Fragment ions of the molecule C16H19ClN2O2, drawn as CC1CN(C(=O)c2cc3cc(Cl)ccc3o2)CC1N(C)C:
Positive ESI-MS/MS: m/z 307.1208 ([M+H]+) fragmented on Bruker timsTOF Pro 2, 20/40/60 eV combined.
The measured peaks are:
major: 123.000	178.990	262.063	265.074	307.121. moderate: 86.084. minor: 82.065	85.076	110.061	165.010	222.033.
Collision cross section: 179.1
